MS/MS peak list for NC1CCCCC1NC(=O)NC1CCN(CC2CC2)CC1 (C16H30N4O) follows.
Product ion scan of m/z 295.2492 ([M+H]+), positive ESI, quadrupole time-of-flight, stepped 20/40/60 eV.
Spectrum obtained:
295.2492 13% | 181.1346 100% | 141.1026 2% | 139.0873 7% | 138.1285 4% | 127.0873 7% | 115.1233 8% | 98.0968 14% | 84.0810 3% | 81.0702 5%
